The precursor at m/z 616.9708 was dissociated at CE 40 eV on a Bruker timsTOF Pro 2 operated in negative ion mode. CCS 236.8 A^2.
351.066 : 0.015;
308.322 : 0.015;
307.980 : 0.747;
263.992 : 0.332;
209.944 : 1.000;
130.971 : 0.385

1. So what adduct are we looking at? [2M-H]-
2. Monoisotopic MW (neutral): 308.9896
3. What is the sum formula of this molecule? C10H12ClNO4S2
4. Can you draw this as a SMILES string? Cc1cc(S(=O)(=O)NC2CC(C(=O)O)C2)sc1Cl
